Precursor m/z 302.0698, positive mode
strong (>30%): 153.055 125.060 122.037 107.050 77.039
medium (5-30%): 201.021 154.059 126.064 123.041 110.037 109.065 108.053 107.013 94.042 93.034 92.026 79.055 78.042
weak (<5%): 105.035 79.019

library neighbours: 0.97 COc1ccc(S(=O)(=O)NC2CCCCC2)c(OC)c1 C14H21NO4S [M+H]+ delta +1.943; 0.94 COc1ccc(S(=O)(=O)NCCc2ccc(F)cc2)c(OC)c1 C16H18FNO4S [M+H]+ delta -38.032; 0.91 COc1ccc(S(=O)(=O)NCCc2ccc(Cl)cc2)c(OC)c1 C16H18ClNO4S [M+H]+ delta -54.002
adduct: [M+H]+
formula: C12H15NO6S
fragments: 125.060 C7H9O2+; 122.037 C7H6O2+; 77.039 C6H5+
diagnostic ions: 77.039 = phenyl
groups: carboxylic acid, methoxy, sulfonamide, benzene ring
smiles: COc1ccc(S(=O)(=O)N2CC(C(=O)O)C2)c(OC)c1
instrument: Bruker timsTOF Pro 2
collision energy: 40 eV
ccs: 161.5
